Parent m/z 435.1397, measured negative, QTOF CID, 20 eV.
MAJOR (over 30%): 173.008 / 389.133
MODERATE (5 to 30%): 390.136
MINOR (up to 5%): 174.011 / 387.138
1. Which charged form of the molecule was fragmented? [M+HCOO]-
2. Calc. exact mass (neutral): 390.1413
3. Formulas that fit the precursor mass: C20H23FN2O3S (+0.4 ppm), C20H26ClF3S (+4.9 ppm), C14H24Cl2N8O (-9.0 ppm); 138 CHNOPSFCl formulas within 10 ppm
4. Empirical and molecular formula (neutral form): C20H23FN2O3S
5. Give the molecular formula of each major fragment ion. 389.133 C20H22FN2O3S-, 173.008 C7H6FO2S-
6. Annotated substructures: amide; sulfone; tertiary amine; benzene ring; piperidine; aryl fluoride
7. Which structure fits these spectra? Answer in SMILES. CS(=O)(=O)c1ccc(F)c(C(=O)NC2CCN(Cc3ccccc3)CC2)c1
